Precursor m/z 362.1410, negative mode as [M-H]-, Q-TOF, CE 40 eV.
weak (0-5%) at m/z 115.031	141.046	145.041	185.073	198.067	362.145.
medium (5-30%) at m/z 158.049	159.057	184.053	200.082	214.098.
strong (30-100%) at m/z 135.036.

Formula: C20H18FN5O
Smiles: c1ccc2nc(CN3CCN(c4ccc(C#N)cc4F)CC3)[nH]c(=O)c2c1
Name: 3-fluoro-4-{4-[(4-oxo-3,4-dihydroquinazolin-2-yl)methyl]piperazin-1-yl}benzonitrile
